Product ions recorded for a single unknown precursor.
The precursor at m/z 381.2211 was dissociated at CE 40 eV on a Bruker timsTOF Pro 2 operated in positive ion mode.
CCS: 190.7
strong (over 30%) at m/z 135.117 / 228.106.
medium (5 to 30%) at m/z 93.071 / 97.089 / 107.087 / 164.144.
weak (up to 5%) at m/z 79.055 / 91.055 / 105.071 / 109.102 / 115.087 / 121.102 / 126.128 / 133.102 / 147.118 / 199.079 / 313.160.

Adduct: [M+H]+
Formula: C20H32N2O3S
Smiles: CC1(C)C2CCC13CS(=O)(=O)N(CC(=O)N(C1CCCC1)C1CC1)C3C2
